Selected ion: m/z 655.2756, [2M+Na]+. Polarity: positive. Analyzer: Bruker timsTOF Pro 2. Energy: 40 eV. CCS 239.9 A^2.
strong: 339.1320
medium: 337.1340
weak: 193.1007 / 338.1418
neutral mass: 316.1423
formula: C17H20N2O4
precursor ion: C34H40N4NaO8+
smiles: Cc1noc(C)c1CC(C)C(=O)NCc1cccc(C(=O)O)c1
